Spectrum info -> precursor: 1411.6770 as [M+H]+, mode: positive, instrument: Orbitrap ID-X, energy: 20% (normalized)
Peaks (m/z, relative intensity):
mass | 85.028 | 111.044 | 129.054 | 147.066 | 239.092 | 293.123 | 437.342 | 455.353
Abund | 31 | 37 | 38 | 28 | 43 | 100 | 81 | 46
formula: C66H106O32
groups: carboxylic acid, ester, alcohol, glycoside
smiles: CC1OC(OC2C(C)OC(OC3C(OC(=O)C45CCC(C)(C)CC4C4=CCC6C7(C)CCC(OC8OC(C(=O)O)C(O)C(O)C8OC8OC(CO)C(O)C(OC9OC(C)C(O)C(O)C9O)C8O)C(C)(CO)C7CCC6(C)C4(C)CC5)OC(CO)C(O)C3O)C(O)C2O)C(O)C(O)C1O
